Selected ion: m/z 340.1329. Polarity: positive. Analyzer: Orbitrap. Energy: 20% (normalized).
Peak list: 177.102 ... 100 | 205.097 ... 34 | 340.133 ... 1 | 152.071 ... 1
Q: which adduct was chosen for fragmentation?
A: [M+H]+
Q: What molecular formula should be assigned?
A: C15H21N3O4S
Q: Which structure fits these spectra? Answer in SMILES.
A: C(=O)(NC(C)C(=O)N1CCS(=O)(=O)CC1)c1ncccc1CC
